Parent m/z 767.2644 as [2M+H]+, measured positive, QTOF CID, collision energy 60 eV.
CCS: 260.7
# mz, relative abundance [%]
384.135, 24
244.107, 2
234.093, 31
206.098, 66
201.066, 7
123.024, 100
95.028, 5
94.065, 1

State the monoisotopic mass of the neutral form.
383.1281
Elemental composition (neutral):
C20H18FN3O4
RDBE:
13
Propose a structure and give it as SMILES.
O=C(Nc1ccc2oc(=O)[nH]c2c1)C1CCN(C(=O)c2ccc(F)cc2)CC1
Identify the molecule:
1-(4-fluorobenzoyl)-N-(2-oxo-2,3-dihydro-1,3-benzoxazol-5-yl)piperidine-4-carboxamide
